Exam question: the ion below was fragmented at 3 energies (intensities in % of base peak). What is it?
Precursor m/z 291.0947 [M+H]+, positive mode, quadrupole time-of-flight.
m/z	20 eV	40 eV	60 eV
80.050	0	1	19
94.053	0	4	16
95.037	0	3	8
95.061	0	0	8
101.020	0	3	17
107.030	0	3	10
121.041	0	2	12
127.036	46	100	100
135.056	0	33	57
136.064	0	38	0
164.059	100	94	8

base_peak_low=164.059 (C8H8N2O2+); base_peak_high=127.036 (C7H5F2+)
FRAGMENTS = 164.059 C8H8N2O2+, 136.064 C7H8N2O+, 127.036 C7H5F2+, 94.053 C5H6N2+
FORMULA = C15H12F2N2O2
SMILES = O=C1COc2cc(NCc3ccc(F)cc3F)ccc2N1
